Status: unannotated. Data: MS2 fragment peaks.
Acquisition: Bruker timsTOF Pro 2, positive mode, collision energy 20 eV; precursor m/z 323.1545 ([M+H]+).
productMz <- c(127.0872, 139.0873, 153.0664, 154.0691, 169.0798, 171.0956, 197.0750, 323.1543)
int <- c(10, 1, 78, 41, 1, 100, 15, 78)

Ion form [M+H]+; neutral M computed as 323.1545 - 1.0073 = 322.1472.
Filtering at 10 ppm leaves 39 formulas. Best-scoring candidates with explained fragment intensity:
C12H23FN4O3S -0.8 ppm, 100%
C13H27N2O3PS -2.4 ppm, 100%
C15H22N4O2S +2.7 ppm, 100%
C12H18N8O3 -9.2 ppm, 94%
Tie-break: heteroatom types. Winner C15H22N4O2S (+2.7 ppm, RDBE 7); runner-up C12H23FN4O3S needs more element kinds.
Can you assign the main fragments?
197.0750 C9H13N2OS+, loss of C6H10N2O
171.0956 C8H15N2S+, loss of C7H8N2O2
154.0691 C8H12NS+, loss of C7H11N3O2
153.0664 C7H9N2O2+, loss of C8H14N2S
127.0872 C6H11N2O+, loss of C9H12N2OS
Cleavage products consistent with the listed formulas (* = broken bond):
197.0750 *C(=O)NCc1nc(C(C)(C)C)cs1
171.0956 *NCc1nc(C(C)(C)C)cs1
154.0691 *Cc1nc(C(C)(C)C)cs1
153.0664 *C(=O)Nc1cc(C(C)C)on1
Matched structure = 1-[(4-tert-butyl-1,3-thiazol-2-yl)methyl]-3-[5-(propan-2-yl)-1,2-oxazol-3-yl]urea, C15H22N4O2S, CC(C)c1cc(NC(=O)NCc2nc(C(C)(C)C)cs2)no1
